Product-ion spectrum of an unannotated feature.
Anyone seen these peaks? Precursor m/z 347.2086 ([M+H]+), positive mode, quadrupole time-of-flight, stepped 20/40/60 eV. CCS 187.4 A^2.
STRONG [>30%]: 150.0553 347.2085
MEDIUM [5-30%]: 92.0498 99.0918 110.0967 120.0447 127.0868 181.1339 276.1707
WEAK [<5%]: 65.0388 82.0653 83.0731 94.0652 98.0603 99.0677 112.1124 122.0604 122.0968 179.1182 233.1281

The [M+H]+ assignment implies a neutral mass of 347.2086 - 1.0073 = 346.2013 Da.
How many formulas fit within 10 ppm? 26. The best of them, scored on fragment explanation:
C18H26N4O3 +2.4 ppm, 98%
C12H27N8O2P +5.4 ppm, 99%
C11H23FN10O2 +6.9 ppm, 98%
C16H25F3N4O +9.5 ppm, 56%
Rather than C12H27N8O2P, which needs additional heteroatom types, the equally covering C18H26N4O3 is selected (+2.4 ppm, RDBE 8).
The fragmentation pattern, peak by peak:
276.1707 C15H22N3O2+, loss of C3H5NO
181.1339 C10H17N2O+, loss of C8H10N2O2
150.0553 C8H8NO2+, loss of C10H19N3O
127.0868 C6H11N2O+, loss of C12H16N2O2
120.0447 C7H6NO+, loss of C11H21N3O2
110.0967 C7H12N+, loss of C11H15N3O3
99.0918 C5H11N2+, loss of C13H16N2O3
94.0652 C6H8N+, loss of C12H19N3O3
92.0498 C6H6N+, loss of C12H21N3O3
Annotated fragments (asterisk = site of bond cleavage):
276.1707 *CC(*)N1CCC(NC(=O)c2ccc(C)nc2OC)CC1
181.1339 *C1CCN(C2CCN(C)C2=O)CC1
150.0553 *C(=O)c1ccc(C)nc1OC
120.0447 *c1ccc(C)nc1OC
Output: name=2-methoxy-6-methyl-N-[1-(1-methyl-2-oxopyrrolidin-3-yl)piperidin-4-yl]pyridine-3-carboxamide; formula=C18H26N4O3; smiles=COc1nc(C)ccc1C(=O)NC1CCN(C2CCN(C)C2=O)CC1
